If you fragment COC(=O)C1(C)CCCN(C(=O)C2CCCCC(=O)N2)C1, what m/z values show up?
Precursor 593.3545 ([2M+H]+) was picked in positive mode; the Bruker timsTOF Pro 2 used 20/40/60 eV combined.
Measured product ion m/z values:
**dominant** 297.182
**intermediate** 112.077; 158.118
**minor** 98.098; 237.161
CCS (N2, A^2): 249.6
